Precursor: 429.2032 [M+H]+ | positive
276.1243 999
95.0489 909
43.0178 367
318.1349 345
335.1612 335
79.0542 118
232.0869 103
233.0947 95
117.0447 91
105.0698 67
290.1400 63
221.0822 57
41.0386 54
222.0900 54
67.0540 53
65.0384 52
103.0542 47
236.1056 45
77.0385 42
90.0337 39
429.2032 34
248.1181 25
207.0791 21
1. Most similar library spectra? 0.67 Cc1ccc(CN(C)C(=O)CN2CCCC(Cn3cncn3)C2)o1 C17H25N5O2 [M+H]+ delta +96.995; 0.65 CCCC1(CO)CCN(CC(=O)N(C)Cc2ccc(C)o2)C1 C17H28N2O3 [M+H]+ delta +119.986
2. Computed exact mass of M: 428.1961
3. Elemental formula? C24H24N6O2
4. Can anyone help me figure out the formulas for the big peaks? 335.1612 C18H19N6O+, 318.1349 C18H16N5O+, 276.1243 C16H14N5+, 95.0489 C6H7O+, 43.0178 C2H3O+
5. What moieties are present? amide; benzene ring; furan; pyrazole
6. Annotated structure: n1c(-c2ccc(C)c(C)c2)cc2c3nnc(CCC(=O)NCc4ccc(C)o4)n3ccn12
7. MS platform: Orbitrap ID-X, MSn scans merged into one pseudo-MS2
8. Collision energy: stepped or merged NCE 20/30/40/60
